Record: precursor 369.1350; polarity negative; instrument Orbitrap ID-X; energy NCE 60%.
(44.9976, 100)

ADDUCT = [M+HCOO]-
FORMULA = C13H20N6O2S
SMILES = CN(C1CCN(c2ncnc3ncn(C)c23)CC1)S(C)(=O)=O
NAME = N-methyl-N-[1-(7-methyl-7H-purin-6-yl)piperidin-4-yl]methanesulfonamide
